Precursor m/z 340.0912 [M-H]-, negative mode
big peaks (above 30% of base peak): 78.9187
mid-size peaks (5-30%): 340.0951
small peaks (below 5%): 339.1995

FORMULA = C16H24BrNO2
FRAGMENTS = 78.9187 Br-
RDBE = 5
SMILES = CC(C)(C)CC(CO)NC(=O)CCc1ccccc1Br
INSTRUMENT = Bruker timsTOF Pro 2
COLLISION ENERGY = 20/40/60 eV combined
CCS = 174.8
